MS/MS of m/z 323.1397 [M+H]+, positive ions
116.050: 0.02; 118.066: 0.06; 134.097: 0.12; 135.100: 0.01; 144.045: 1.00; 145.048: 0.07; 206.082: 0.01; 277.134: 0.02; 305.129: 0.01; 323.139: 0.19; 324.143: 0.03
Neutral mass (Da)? 322.1317. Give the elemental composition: C19H18N2O3. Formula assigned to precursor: C19H19N2O3+. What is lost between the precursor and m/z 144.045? C10H13NO2. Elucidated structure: c1c[nH]c2c(C(=O)Nc3ccc(C(C)(C)C(=O)O)cc3)cccc12. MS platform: Bruker timsTOF Pro 2. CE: 20 eV. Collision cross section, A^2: 184.2.
